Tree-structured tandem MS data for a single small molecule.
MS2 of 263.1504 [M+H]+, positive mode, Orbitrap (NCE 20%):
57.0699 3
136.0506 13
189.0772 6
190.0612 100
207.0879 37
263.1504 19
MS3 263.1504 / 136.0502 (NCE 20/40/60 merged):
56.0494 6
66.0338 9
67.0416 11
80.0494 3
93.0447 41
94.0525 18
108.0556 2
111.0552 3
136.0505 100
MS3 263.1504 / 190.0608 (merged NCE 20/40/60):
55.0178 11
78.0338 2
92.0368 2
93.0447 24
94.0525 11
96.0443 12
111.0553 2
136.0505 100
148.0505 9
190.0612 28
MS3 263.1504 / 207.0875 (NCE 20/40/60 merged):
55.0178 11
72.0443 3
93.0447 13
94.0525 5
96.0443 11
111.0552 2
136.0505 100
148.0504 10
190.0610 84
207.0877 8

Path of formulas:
C13H19N4O2+, minus C7H13NO gives C6H6N3O+
C13H19N4O2+, minus C4H11N gives C9H8N3O2+
C13H19N4O2+, minus C4H8 gives C9H11N4O2+
- Candidate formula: C13H18N4O2
- Molecular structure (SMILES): N(C(=O)CCn1nc2ccccn2c1=O)C(C)(C)C
